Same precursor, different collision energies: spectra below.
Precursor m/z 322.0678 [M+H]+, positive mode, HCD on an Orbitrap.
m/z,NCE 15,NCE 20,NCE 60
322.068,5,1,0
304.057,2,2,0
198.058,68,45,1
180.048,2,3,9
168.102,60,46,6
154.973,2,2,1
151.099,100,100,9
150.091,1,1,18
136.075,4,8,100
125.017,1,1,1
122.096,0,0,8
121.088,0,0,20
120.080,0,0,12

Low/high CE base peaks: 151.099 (C9H13NO+) / 136.075 (C8H10NO+).
Question: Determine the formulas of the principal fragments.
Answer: 198.058 C9H12NO2S+, 151.099 C9H13NO+, 150.091 C9H12NO+, 136.075 C8H10NO+, 121.088 C8H11N+, 120.080 C8H10N+
Question: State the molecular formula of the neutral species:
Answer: C14H15N3O2S2
Question: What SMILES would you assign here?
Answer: c1(C)cnc(C[S+]([O-])c2nc3sccc3[nH]2)c(C)c1OC
